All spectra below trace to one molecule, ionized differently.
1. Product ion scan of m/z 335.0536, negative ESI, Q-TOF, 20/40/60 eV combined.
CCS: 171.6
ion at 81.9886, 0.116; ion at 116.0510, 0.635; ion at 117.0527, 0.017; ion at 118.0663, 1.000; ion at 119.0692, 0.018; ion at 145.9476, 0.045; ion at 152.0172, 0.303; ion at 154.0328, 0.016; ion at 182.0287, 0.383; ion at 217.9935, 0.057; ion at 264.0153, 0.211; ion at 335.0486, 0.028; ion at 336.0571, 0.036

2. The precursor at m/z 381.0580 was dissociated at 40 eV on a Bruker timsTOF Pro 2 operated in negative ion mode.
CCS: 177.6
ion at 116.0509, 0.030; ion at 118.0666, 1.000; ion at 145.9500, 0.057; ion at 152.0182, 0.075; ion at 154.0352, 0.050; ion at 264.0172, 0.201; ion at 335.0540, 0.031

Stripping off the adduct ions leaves 336.0609 from 335.0536 as [M-H]-; 336.0598 from 381.0580 as [M+HCOO]-.
1. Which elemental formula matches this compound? C15H16N2O3S2
2. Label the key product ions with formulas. from the [M-H]- precursor, 264.0153 C12H10NO2S2-, 182.0287 C8H8NO2S-, 152.0172 C7H6NOS-, 118.0663 C8H8N-, 116.0510 C8H6N-
3. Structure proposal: CC(=O)NCc1ccc(S(=O)(=O)N2CCc3ccccc32)s1
4. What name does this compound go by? N-{[5-(2,3-dihydro-1H-indole-1-sulfonyl)thiophen-2-yl]methyl}acetamide
